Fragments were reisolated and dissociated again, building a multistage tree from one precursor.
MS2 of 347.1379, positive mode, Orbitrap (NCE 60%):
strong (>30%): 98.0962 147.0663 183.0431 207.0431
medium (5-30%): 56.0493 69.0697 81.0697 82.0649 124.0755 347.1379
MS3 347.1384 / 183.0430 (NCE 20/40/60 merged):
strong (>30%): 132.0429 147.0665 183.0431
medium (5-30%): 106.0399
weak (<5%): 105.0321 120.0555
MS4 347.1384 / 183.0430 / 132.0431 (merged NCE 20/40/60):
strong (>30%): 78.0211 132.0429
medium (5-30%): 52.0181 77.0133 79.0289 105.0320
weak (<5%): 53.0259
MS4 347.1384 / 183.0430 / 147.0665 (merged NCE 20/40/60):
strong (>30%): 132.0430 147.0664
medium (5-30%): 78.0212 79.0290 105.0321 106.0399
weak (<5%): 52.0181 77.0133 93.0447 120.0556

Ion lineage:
C16H20ClN6O+, minus C9H12N2O gives C7H8ClN4+, minus CH4Cl gives C6H4N4+
C16H20ClN6O+, minus C9H12N2O gives C7H8ClN4+, minus ClH gives C7H7N4+
Question: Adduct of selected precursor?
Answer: [M+H]+
Question: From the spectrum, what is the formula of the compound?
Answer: C16H19ClN6O
Question: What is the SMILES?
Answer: CC1CCN(C(=O)CC#N)CC1N(C)c1nc(Cl)nc2[nH]ccc12
